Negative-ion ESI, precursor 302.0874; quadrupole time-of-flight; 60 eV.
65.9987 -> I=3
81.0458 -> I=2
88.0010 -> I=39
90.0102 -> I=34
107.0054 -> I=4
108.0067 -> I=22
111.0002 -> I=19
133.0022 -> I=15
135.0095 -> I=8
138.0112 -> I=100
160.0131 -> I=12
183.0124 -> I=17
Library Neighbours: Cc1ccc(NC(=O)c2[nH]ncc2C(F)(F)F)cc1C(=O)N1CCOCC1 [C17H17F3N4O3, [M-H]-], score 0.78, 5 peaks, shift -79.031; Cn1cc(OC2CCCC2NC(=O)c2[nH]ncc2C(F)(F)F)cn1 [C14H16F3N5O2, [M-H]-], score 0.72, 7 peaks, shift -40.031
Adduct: [M-H]-
Formula: C11H12F3N5O2
Precursor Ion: C11H11F3N5O2-
Smiles: O=C(C)NC(C)(C)c1noc(-c2[nH]ncc2C(F)(F)F)n1
